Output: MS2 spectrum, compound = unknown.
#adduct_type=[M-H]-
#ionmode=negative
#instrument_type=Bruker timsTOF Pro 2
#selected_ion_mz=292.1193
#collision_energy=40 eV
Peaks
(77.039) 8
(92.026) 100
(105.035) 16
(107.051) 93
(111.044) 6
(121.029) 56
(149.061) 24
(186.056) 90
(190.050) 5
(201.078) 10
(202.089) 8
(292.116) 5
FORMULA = C15H19NO5
SMILES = COc1ccc(C(=O)NC(C)(C(=O)O)C2CC2)c(OC)c1
NAME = 2-cyclopropyl-2-[(2,4-dimethoxyphenyl)formamido]propanoic acid
